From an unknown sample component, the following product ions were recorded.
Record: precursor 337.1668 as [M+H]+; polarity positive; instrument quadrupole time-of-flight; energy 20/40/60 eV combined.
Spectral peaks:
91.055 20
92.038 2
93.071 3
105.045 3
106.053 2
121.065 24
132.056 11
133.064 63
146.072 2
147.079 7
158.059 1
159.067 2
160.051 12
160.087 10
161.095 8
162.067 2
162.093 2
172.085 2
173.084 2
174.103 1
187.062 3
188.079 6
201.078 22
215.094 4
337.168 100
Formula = C19H20N4O2
Smiles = C1CC1N(Cc1ccccc1OC)C(=O)c1cnc2c(c1)ncn2C
